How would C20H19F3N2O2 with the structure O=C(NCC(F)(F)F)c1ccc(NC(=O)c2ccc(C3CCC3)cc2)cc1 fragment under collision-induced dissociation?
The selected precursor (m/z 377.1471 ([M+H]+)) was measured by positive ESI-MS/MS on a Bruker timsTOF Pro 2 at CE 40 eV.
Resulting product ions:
349.116 9 C18H16F3N2O2+
252.139 3 C17H18NO+
245.054 4 C10H8F3N2O2+
224.108 12
217.059 3 C9H8F3N2O+
189.064 4 C8H8F3N2+
159.081 57
131.050 100
103.055 6 C8H7+
77.039 2 C6H5+
Collision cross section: 201.3
